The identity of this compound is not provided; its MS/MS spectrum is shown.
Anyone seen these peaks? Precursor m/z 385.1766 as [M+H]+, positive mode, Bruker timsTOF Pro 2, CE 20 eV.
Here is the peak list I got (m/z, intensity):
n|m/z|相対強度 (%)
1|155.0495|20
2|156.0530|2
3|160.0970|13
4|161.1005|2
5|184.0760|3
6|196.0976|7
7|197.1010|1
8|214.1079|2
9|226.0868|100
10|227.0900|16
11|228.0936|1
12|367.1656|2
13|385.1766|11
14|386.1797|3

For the [M+H]+ case the neutral comes to 385.1766 - 1.0073 = 384.1693 Da.
10 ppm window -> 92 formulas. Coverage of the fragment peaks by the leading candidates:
C14H24N8O3S +0.3 ppm, 98%
C13H26ClFN6O4 +1.3 ppm, 97%
C12H26FN6O5P +1.8 ppm, 97%
C21H24N2O5 +2.1 ppm, 96%
C19H21FN6O2 -4.4 ppm, 97%
Tied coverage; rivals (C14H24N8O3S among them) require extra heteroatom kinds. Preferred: C21H24N2O5, +2.1 ppm, RDBE 11.
Reading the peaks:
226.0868 C14H12NO2+, loss of C7H13NO3
196.0976 C10H14NO3+, loss of C11H11NO2
160.0970 C7H14NO3+, loss of C14H11NO2
155.0495 C11H7O+, loss of C10H18N2O4
Name: 2-{3-[(naphthalen-2-yl)formamido]-N-(oxan-4-yl)propanamido}acetic acid; Formula: C21H24N2O5; SMILES: O=C(O)CN(C(=O)CCNC(=O)c1ccc2ccccc2c1)C1CCOCC1
